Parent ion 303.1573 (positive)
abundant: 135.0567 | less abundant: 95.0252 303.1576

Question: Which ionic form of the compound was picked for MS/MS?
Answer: [M+H]+
Question: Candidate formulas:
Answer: C9H21F3N6S (-0.1 ppm), C14H18N6O2 (+3.0 ppm), C11H24F2N2O3S (+8.1 ppm), C9H16F2N10 (-9.0 ppm), C11H19F5N4 (-9.8 ppm); 30 CHNOPSFCl formulas within 10 ppm
Question: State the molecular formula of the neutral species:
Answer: C14H18N6O2
Question: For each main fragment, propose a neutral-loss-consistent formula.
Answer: 135.0567 C7H7N2O+, 95.0252 C4H3N2O+
Question: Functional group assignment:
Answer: amide; piperidine; pyrazole
Question: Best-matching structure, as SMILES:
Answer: O=C(c1cnn(C2CC2)c1)N1CCC(c2nc(=O)[nH][nH]2)CC1
Question: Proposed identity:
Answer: 5-[1-(1-cyclopropyl-1H-pyrazole-4-carbonyl)piperidin-4-yl]-2,3-dihydro-1H-1,2,4-triazol-3-one
Question: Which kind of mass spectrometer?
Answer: Bruker timsTOF Pro 2
Question: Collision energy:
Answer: 20/40/60 eV combined
Question: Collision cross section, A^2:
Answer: 177.7
